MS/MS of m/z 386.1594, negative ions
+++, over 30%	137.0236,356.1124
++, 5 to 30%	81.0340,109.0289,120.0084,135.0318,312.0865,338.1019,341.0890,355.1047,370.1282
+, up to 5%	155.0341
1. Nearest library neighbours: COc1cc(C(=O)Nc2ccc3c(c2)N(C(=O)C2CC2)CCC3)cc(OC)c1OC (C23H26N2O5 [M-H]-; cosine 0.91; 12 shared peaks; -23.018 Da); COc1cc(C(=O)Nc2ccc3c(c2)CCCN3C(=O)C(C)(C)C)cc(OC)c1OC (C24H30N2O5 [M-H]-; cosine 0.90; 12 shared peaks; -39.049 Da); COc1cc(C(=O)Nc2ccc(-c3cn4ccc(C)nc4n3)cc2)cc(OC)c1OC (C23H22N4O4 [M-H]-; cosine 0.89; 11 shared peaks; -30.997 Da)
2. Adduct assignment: [M-H]-
3. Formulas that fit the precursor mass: C15H30ClNO8 (+1.8 ppm), C19H27F2NO3S (-3.3 ppm), C15H23F2N7OS (+3.6 ppm), C21H25NO6 (-3.9 ppm); 39 CHNOPSFCl formulas within 5 ppm
4. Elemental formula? C21H25NO6
5. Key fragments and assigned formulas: 356.1124 C19H18NO6-; 312.0865 C17H14NO5-; 135.0318 C7H5NO2-
6. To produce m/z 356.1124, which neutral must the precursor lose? C2H6
7. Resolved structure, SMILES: COc1cc(C(=O)Nc2ccc(C(=O)OCC(C)C)cc2)cc(OC)c1OC
8. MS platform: Orbitrap ID-X
9. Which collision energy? NCE 45%
